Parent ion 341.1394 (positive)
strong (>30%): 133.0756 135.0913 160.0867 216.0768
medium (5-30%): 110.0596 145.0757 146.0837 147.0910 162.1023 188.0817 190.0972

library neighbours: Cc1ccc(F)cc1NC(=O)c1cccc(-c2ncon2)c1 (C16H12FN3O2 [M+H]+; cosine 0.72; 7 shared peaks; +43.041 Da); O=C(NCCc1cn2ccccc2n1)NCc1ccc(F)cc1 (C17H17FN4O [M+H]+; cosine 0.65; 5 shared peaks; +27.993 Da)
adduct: [M+H]+
formula: C18H17FN4O2
smiles: Cc1ccn2c(=O)c(NC(=O)Nc3ccc(C)c(F)c3)c(C)nc2c1
instrument: Orbitrap ID-X
collision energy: NCE 60
